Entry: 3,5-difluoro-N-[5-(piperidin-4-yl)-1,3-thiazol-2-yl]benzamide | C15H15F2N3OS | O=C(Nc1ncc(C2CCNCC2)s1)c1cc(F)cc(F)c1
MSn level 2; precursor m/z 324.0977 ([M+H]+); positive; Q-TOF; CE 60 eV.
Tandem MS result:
77.0393 25
79.0540 46
80.0499 60
81.0700 36
82.0654 94 C5H8N+
84.0810 27 C5H10N+
91.0547 84
93.0573 46
95.0729 36
106.0654 34
108.0810 93
113.0201 999 C6H3F2+
141.0150 575 C7H3F2O+
141.0267 84
Collision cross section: 188.9
